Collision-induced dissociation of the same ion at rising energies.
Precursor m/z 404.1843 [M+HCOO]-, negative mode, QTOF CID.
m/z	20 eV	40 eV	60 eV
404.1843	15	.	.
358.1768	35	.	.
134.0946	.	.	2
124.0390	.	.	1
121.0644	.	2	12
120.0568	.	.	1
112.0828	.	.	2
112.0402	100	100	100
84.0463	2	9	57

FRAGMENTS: 358.1768 C19H24N3O4-, 121.0644 C8H9O-, 112.0402 C5H6NO2-, 84.0463 C4H6NO-
FORMULA: C19H25N3O4
SMILES: CNC(=O)C1CC(=O)N(C2CN(C(=O)COc3cc(C)cc(C)c3)C2)C1
NAME: 1-{1-[2-(3,5-dimethylphenoxy)acetyl]azetidin-3-yl}-N-methyl-5-oxopyrrolidine-3-carboxamide
